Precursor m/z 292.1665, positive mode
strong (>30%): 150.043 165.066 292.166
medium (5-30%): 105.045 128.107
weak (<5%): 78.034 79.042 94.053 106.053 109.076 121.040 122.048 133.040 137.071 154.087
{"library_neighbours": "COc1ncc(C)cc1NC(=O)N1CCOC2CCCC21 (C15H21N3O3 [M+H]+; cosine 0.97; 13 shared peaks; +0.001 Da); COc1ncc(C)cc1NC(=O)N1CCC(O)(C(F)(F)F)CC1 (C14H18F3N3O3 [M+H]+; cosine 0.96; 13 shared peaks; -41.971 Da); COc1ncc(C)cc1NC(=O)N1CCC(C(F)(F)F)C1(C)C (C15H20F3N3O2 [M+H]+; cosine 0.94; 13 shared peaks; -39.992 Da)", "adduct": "[M+H]+", "candidate_formulas": "C15H21N3O3 (+3.2 ppm), C13H18FN7 (-5.3 ppm), C10H22ClN7O (+6.1 ppm), C12H25N3O3S (-8.4 ppm); 15 CHNOPSFCl formulas within 10 ppm", "formula": "C15H21N3O3", "smiles": "COc1ncc(C)cc1NC(=O)N1CCC2(CCOC2)C1", "name": "N-(2-methoxy-5-methylpyridin-3-yl)-2-oxa-7-azaspiro[4.4]nonane-7-carboxamide", "instrument": "Bruker timsTOF Pro 2", "collision_energy": "20/40/60 eV combined", "ccs": "176.4"}
